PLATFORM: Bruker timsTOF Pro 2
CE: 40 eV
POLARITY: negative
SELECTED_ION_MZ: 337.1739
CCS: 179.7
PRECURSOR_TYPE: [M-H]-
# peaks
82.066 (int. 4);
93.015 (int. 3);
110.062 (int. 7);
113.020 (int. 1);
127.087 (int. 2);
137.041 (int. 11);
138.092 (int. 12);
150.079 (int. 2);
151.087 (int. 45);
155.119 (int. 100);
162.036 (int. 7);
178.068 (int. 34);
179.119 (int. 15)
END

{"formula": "C18H24F2N2O2", "smiles": "CCNC(=O)C1(NC(=O)CC(C)c2ccc(F)cc2F)CCCC1", "name": "1-[3-(2,4-difluorophenyl)butanamido]-N-ethylcyclopentane-1-carboxamide"}
